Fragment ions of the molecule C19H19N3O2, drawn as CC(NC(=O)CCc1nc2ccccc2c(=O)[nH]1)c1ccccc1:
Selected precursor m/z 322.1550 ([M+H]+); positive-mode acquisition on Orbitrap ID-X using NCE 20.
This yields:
[201.066] 100; [105.070] 20; [322.155] 7; [218.093] 5; [122.097] 3
